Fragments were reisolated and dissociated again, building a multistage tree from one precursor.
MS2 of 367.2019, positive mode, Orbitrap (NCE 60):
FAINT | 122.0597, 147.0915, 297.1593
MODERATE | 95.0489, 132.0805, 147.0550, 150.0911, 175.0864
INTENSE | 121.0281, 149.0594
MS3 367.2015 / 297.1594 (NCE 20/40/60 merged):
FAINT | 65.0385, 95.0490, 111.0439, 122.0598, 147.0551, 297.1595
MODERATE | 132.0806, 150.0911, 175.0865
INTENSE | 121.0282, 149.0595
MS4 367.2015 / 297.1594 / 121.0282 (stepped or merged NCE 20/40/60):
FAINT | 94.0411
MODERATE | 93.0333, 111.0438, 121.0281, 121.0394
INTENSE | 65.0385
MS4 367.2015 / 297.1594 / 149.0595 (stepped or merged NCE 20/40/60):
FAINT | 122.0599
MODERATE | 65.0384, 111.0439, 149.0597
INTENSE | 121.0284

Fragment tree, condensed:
C22H27N2O3+, minus C4H6O gives C18H21N2O2+, minus C11H16N2 gives C7H5O2+
C22H27N2O3+, minus C4H6O gives C18H21N2O2+, minus C9H12N2 gives C9H9O2+
Precursor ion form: [M+H]+. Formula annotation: C22H26N2O3. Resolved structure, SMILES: c12cc(NC(=O)c3ccc(OCC)cc3)ccc1CCCN2C(=O)C(C)C.
